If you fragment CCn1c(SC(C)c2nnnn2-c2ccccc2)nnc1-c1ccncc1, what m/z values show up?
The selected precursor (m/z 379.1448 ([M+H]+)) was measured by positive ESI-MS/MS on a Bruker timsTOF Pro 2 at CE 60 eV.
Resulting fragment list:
{"peakList": [[179.039, 100, "C7H7N4S+"], [118.053, 59], [77.039, 55, "C6H5+"], [105.045, 52], [145.076, 42], [92.050, 21], [119.060, 19], [124.022, 17], [150.024, 15], [205.054, 14, "C9H9N4S+"], [79.042, 14, "C5H5N+"], [94.052, 11]]}
